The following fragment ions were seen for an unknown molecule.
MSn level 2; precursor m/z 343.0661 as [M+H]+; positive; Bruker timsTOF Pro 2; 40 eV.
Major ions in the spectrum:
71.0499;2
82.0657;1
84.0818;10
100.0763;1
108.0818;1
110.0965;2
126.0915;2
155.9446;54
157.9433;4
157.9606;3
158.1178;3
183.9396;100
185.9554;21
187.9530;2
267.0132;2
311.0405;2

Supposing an [M+H]+ ion, M works out to 343.0661 - 1.0073 = 342.0588 Da.
Allowing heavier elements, C14H19BrN2O3 fits at +2.7 ppm (RDBE 6).
Peak-by-peak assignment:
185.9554 C6H5BrNO+, loss of C8H15NO2
183.9396 C6H3BrNO+, loss of C8H17NO2
157.9606 C5H5BrN+, loss of C9H15NO3
155.9446 C5H3BrN+, loss of C9H17NO3
84.0818 C5H10N+, loss of C9H10BrNO3
Thus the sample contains 4-(5-bromopyridine-3-carbonyl)-6-(methoxymethyl)-2,2-dimethylmorpholine (C14H19BrN2O3), drawn as COCC1CN(C(=O)c2cncc(Br)c2)CC(C)(C)O1.
